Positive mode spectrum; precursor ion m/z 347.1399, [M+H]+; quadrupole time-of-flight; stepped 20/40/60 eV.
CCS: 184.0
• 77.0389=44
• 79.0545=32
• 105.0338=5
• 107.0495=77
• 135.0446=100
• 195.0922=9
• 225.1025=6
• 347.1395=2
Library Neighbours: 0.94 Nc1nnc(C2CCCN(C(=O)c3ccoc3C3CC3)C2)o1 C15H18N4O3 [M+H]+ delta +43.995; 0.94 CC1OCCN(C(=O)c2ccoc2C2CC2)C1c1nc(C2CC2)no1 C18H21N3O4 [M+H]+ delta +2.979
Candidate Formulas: C15H24Cl2N4O (-0.3 ppm), C14H18N8OS (+0.6 ppm), C12H20FN6O3P (+2.2 ppm), C21H18N2O3 (+2.5 ppm), C14H23N2O6P (+9.4 ppm); 81 CHNOPSFCl formulas within 10 ppm
Formula: C21H18N2O3
Fragments: 195.0922 C13H11N2+, 135.0446 C8H7O2+, 107.0495 C7H7O+, 79.0545 C6H7+, 77.0389 C6H5+
Smiles: O=C(Nc1ccccc1NC(=O)c1ccoc1C1CC1)c1ccccc1
